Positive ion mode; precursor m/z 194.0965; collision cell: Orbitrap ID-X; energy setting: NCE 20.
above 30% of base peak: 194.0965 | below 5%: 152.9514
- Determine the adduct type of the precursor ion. [M+H]+
- Formula: C14H11N
- What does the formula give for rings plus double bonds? 10
